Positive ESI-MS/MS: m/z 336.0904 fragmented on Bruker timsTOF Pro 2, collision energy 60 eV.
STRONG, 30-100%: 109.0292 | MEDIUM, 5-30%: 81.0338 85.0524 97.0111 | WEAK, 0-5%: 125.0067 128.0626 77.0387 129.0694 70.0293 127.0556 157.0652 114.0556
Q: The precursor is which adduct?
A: [M+H]+
Q: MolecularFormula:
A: C16H17NO5S
Q: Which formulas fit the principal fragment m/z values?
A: 125.0067 C6H5OS+; 109.0292 C6H5O2+; 97.0111 C5H5S+; 85.0524 C4H7NO+; 81.0338 C5H5O+
Q: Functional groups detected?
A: amide; sulfone; benzene ring; morpholine; furan
Q: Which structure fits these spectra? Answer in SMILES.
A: O=C(c1occc1CS(=O)(=O)c1ccccc1)N1CCOCC1
Q: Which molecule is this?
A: 4-{3-[(benzenesulfonyl)methyl]furan-2-carbonyl}morpholine
